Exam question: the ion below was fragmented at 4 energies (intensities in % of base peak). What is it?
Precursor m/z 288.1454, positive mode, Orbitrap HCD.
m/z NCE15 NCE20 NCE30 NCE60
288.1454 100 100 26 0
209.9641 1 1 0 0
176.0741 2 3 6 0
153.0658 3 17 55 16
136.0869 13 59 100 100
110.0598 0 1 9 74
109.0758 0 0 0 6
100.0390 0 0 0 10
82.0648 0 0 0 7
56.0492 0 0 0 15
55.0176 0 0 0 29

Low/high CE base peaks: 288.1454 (C14H18N5O2+) / 136.0869 (C7H10N3+).
{"adduct": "[M+H]+", "fragments": "153.0658 C7H9N2O2+; 136.0869 C7H10N3+", "formula": "C14H17N5O2", "smiles": "CCn1cc(CNc2ncnc3c2CCC3)c(=O)[nH]c1=O"}
